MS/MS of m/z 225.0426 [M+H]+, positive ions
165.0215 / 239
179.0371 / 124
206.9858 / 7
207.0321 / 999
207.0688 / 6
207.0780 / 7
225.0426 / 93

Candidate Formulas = C10H9ClN2O2 (+0.3 ppm), C7H12O6S (-0.6 ppm), C9H9N2O3P (+1.1 ppm), C5H6F2N4O4 (-1.7 ppm), C8H5FN4O3 (+3.4 ppm); 9 CHNOPSFCl formulas within 5 ppm
Formula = C10H9ClN2O2
Precursor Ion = C10H10ClN2O2+
Smiles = O=C(O)CCc1nc2c(Cl)cccc2[nH]1
Instrument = Orbitrap ID-X
Collision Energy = NCE 30
